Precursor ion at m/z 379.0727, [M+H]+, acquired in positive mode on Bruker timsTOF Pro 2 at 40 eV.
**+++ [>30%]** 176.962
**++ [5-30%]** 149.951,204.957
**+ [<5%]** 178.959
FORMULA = C17H16Cl2N4O2
FRAGMENTS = 204.957 C6H3Cl2N2O2+, 176.962 C5H3Cl2N2O+
SMILES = Cc1cc(C)cc(N(CCC#N)C(=O)Cn2ncc(Cl)c(Cl)c2=O)c1
